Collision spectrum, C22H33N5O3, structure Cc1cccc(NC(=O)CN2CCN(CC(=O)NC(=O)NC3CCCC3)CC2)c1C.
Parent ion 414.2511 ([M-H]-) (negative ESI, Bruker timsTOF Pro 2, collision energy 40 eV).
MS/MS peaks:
120.082:23[C8H10N-] 126.067:11[C5H8N3O-] 154.099:46[C7H12N3O-] 177.101:2 182.093:8[C8H12N3O2-] 203.118:4[C12H15N2O-] 230.129:10[C13H16N3O-] 258.160:2[C15H20N3O-] 260.139:4[C14H18N3O2-] 260.177:4[C15H22N3O-] 285.172:10[C16H21N4O-] 303.183:100[C16H23N4O2-]
Collision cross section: 209.5
